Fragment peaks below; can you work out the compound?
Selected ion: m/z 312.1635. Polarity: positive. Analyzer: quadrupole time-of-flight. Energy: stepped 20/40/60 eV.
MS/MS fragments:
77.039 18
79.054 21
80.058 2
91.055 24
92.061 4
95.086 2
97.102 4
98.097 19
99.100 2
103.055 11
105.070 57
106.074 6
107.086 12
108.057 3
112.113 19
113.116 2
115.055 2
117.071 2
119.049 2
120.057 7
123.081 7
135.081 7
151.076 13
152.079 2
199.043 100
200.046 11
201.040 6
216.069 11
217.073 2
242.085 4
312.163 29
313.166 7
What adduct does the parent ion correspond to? [M+H]+. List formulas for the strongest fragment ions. 199.043 C9H11O3S+, 105.070 C8H9+, 91.055 C7H7+. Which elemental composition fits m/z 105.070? C8H9+. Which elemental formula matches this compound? C16H25NO3S. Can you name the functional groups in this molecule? methoxy, sulfonamide, benzene ring, piperidine. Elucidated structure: COc1cc(C)c(C)cc1S(=O)(=O)N1C(C)CCCC1C.
